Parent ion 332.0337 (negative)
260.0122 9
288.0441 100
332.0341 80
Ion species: [M-H]-
Anyone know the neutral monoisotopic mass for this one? 333.0404
Which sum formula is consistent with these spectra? C16H12ClNO5
Notes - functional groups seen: carboxylic acid; amide; benzene ring; aryl chloride
Structure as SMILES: O=C(Nc1cc(Cl)ccc1C(=O)O)c1ccc2c(c1)OCCO2
Instrument: Bruker timsTOF Pro 2
Energy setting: 20 eV
CCS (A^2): 177.5
